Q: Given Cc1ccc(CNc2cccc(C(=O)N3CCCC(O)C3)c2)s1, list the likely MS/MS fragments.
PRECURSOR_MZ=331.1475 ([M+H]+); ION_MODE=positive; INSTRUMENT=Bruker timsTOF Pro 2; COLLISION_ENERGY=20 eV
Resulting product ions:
# big peaks (> 30 %)
230.0642 [C13H12NOS+]	331.1481 [C18H23N2O2S+]
# mid-size peaks (5–30 %)
84.0813 [C5H10N+]	111.0272 [C6H7S+]	232.0624	233.1290 [C13H17N2O2+]
# small peaks (≤ 5 %)
132.0454 [C8H6NO+]	215.1183 [C13H15N2O+]
CCS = 176.9
